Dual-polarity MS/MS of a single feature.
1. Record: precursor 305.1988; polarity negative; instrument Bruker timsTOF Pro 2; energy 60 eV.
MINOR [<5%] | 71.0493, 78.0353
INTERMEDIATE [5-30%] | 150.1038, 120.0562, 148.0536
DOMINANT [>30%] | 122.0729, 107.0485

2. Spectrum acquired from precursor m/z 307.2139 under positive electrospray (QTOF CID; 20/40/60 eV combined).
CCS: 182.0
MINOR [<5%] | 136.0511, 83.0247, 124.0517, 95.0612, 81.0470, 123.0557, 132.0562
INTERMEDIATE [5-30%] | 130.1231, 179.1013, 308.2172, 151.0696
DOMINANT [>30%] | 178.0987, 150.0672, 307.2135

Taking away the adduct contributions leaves 306.2061 from 305.1988 as [M-H]-, 306.2066 from 307.2139 as [M+H]+.
What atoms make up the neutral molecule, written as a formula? C16H26N4O2. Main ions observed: from the [M-H]- precursor, 150.1038 C8H12N3-, 148.0536 C7H6N3O-, 122.0729 C6H8N3-, 120.0562 C6H6N3-, 107.0485 C7H7O-. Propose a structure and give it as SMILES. CCC1(C)CN(C(=O)Nc2cc(C3CCC3)nn2C)CCO1. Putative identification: N-(3-cyclobutyl-1-methyl-1H-pyrazol-5-yl)-2-ethyl-2-methylmorpholine-4-carboxamide.
